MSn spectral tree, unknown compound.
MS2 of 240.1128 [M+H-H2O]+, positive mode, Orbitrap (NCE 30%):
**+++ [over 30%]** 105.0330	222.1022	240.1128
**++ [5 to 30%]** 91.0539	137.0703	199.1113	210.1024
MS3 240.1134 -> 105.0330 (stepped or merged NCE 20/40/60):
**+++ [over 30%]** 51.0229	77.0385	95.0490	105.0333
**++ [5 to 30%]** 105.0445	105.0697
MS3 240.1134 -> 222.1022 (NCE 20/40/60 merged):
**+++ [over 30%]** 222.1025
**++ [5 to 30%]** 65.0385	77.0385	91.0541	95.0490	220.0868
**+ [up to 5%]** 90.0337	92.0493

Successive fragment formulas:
C14H14N3O+ -(C7H9N3)-> C7H5O+
C14H14N3O+ -(H2O)-> C14H12N3+
Formula	C14H15N3O2
Smiles	c1c(C2CCCO2)n[nH]c1NC(=O)c1ccccc1
